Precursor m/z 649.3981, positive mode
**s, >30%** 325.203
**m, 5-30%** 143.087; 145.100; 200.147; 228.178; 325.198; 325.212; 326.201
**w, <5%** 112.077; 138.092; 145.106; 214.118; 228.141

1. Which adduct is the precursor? [2M+H]+
2. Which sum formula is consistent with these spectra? C19H24N4O
3. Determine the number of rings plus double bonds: 10
4. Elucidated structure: c1cccc(C)c1C1CC(N(C(=O)C(C)n2cncn2)C2CC2)C1
5. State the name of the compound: N-cyclopropyl-N-[3-(2-methylphenyl)cyclobutyl]-2-(1H-1,2,4-triazol-1-yl)propanamide
6. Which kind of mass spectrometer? Bruker timsTOF Pro 2
7. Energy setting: 40 eV
8. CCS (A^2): 259.3
